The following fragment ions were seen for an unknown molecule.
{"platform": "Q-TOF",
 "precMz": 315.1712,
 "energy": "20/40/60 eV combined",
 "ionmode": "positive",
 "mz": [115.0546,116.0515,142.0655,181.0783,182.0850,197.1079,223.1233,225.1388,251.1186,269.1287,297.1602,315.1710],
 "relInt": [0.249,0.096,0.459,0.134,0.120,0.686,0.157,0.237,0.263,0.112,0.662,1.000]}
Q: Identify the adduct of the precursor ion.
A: [M+H]+
Q: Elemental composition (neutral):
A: C18H22N2O3
Q: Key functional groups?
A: ester; alcohol; aniline nitrogen; benzene ring; pyridine; piperidine
Q: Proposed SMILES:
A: CCOC(=O)C1CCCN(c2nc3ccccc3cc2CO)C1
